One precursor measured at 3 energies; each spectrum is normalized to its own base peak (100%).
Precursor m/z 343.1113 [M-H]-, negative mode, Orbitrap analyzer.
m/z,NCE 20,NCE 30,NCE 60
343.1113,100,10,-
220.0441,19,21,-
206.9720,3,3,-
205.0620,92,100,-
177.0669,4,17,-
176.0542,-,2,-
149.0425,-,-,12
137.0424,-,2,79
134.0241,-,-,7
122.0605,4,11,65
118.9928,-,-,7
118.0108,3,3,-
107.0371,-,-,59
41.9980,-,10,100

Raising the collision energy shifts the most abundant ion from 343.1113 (C18H19N2O3S-) to 41.9980 (CNO-).
{"fragments": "220.0441 C11H10NO2S-; 205.0620 C10H9N2O3-; 177.0669 C9H9N2O2-; 149.0425 C9H9S-; 137.0424 C8H9S-; 122.0605 C7H8NO-; 107.0371 C6H5NO-; 41.9980 CNO-", "formula": "C18H20N2O3S", "smiles": "COc1cccc(NC(=O)CNC(=O)c2cc3c(s2)CCCC3)c1"}
